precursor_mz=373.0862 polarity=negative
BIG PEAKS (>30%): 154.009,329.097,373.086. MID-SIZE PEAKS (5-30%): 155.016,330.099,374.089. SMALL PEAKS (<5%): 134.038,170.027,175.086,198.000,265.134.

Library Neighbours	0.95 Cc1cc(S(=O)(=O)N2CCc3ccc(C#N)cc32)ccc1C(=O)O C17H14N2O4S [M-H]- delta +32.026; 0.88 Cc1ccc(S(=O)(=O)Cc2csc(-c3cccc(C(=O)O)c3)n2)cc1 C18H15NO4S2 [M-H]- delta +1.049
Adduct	[M-H]-
Formula	C18H18N2O5S
Smiles	Cc1ccc(S(=O)(=O)N2CCCc3cc(C(N)=O)ccc32)cc1C(=O)O
Instrument	Bruker timsTOF Pro 2
Collision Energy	20 eV
Ccs	177.4
